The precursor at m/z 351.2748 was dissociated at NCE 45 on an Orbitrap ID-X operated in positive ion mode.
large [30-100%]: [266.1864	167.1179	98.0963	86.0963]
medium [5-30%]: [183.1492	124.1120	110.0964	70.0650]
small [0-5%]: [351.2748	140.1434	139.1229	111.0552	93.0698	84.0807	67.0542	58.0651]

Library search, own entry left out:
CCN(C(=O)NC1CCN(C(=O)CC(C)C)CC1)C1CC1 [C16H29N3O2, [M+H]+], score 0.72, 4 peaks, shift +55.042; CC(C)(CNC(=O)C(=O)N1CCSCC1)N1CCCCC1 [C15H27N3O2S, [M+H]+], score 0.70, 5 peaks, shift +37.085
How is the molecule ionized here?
[M+H]+
How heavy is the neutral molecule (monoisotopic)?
350.2682
Q: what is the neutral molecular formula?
C19H34N4O2
Detected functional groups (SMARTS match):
amide; tertiary amine; piperidine; pyrrolidine
Molecular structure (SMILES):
CN1C2CCC1CN(C(=O)C(=O)NCC(C)(C)N1CCCCC1)CC2
